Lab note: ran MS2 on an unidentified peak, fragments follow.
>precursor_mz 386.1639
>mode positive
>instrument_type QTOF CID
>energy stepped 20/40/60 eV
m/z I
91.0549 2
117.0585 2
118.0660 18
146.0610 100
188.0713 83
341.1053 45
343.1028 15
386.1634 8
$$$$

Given [M+H]+, one obtains M = 386.1639 - 1.0073 = 385.1566 Da.
Within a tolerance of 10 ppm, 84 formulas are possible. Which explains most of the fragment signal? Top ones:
C14H24ClN9S +0.6 ppm, 94%
C17H17F2N9 -2.3 ppm, 94%
C21H24ClN3O2 +2.4 ppm, 94%
C16H25Cl2N7 +4.6 ppm, 94%
On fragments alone C21H24ClN3O2 and C17H17F2N9 are a draw. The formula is C21H24ClN3O2 (+2.4 ppm, RDBE 11).
How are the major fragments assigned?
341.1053 C19H18ClN2O2+, loss of dimethylamine or ethylamine (C2H7N)
188.0713 C11H10NO2+, loss of C10H15ClN2
146.0610 C9H8NO+, loss of C12H17ClN2O
118.0660 C8H8N+, loss of C13H17ClN2O2
Fragment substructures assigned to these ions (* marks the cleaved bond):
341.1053 *C(CNC(=O)c1ccc2c(c1)CCN2C(C)=O)c1ccccc1Cl
188.0713 *C(=O)c1ccc2c(c1)CCN2C(C)=O
118.0660 *c1ccc2c(c1)CCN2*
Structure: CC(=O)N1CCc2cc(C(=O)NCC(c3ccccc3Cl)N(C)C)ccc21 (C21H24ClN3O2).
